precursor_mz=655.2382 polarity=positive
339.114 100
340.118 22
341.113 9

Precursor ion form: [2M+Na]+. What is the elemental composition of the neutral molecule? C17H20N2O2S. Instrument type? Bruker timsTOF Pro 2. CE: 20 eV. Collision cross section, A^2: 239.3.
